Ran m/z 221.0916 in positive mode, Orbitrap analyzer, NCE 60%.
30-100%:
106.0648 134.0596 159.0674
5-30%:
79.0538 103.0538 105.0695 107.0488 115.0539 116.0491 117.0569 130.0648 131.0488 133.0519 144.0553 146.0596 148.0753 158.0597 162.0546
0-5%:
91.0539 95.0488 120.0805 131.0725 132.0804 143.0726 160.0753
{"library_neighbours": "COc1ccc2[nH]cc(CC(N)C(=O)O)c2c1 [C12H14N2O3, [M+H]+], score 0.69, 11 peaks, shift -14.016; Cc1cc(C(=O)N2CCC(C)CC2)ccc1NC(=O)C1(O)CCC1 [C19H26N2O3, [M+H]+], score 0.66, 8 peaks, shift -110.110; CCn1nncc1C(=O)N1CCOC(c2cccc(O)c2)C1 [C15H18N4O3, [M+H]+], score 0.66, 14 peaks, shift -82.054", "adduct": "[M+H]+", "neutral_mass": "220.0848", "formula": "C11H12N2O3", "fragments": "159.0674 C10H9NO+, 134.0596 C8H8NO+, 106.0648 C7H8N+", "diagnostic_ions": "130.0648 = indolylmethyl (quinolinium)", "class": "Tryptamines and derivatives", "np_class": "Amino acids and Peptides; Small peptides; Aminoacids", "smiles": "NC(Cc1c[nH]c2ccc(O)cc12)C(=O)O", "name": "5-hydroxy-L-tryptophan"}
